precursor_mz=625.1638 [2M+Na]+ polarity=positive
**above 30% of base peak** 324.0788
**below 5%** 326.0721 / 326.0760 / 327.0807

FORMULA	C15H15N3O2S
INSTRUMENT	Bruker timsTOF Pro 2
COLLISION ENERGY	20 eV
CCS	238.2
